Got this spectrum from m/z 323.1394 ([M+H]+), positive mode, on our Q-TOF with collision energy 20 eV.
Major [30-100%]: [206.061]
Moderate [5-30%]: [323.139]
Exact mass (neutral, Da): 322.1317. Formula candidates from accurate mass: C19H18N2O3 (+1.2 ppm), C11H19F5N2O3 (+1.7 ppm), C9H16F2N8O3 (+2.4 ppm), C11H22N4O5S (+3.2 ppm), C15H14N8O (+9.5 ppm); 47 CHNOPSFCl formulas within 10 ppm. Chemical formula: C19H18N2O3. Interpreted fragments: 206.061 C14H8NO+. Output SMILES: C1COC(CNC(=O)c2ccccc2-c2ccccc2C#N)CO1. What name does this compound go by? 2'-cyano-N-[(1,4-dioxan-2-yl)methyl]-[1,1'-biphenyl]-2-carboxamide.
